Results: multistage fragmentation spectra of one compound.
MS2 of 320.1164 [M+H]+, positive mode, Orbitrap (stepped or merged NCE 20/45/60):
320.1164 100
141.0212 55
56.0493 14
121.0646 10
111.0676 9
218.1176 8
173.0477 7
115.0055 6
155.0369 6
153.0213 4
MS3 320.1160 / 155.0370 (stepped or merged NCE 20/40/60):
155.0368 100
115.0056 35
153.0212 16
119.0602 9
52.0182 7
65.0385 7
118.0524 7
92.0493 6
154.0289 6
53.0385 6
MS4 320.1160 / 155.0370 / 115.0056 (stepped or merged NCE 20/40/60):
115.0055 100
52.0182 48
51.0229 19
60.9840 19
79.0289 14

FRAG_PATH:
C16H19ClN3O2+, minus C9H11NO2 gives C7H8ClN2+, minus C3H4 gives C4H4ClN2+
- What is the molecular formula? C16H18ClN3O2
- Identify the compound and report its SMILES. c1(OCC(=O)N2CC(Cn3cc(Cl)cn3)C2)cccc(C)c1
